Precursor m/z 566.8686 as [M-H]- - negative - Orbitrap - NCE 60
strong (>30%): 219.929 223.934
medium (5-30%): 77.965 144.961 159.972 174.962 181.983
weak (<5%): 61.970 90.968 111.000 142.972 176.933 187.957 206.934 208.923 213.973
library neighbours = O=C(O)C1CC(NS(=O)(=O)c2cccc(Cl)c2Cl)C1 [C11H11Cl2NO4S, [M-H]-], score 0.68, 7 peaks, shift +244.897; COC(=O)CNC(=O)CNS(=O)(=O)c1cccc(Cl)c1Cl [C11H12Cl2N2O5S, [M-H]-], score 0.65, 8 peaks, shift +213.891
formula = C16H16Cl4N2O4S4
precursor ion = C16H15Cl4N2O4S4-
fragments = 187.957 C6H3ClNO2S-, 174.962 C6H4ClO2S-, 144.961 C6H3Cl2-, 77.965 NO2S-, 61.970 NOS-
class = Benzenoids > Benzene and substituted derivatives > Benzenesulfonamides
name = KC7f2
smiles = O=S(=O)(NCCSSCCNS(=O)(=O)c1cc(Cl)ccc1Cl)c1cc(Cl)ccc1Cl
